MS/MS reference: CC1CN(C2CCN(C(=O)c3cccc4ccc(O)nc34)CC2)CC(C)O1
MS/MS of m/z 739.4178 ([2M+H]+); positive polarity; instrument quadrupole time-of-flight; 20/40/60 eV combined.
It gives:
{"mz_array": [370.2132, 172.0398], "intensity_array": [1000, 177]}
CCS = 270.3
